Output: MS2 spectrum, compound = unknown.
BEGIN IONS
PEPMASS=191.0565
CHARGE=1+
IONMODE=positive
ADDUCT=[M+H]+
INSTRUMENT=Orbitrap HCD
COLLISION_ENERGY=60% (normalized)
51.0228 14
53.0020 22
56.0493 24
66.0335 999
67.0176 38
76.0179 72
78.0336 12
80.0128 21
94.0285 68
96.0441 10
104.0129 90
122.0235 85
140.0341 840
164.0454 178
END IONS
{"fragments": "122.0235 C6H4NO2+, 104.0129 C6H2NO+, 76.0179 C5H2N+", "formula": "C8H6N4O2", "rdbe": "8", "smiles": "O=C(O)c1ccnc(-n2cncn2)c1"}
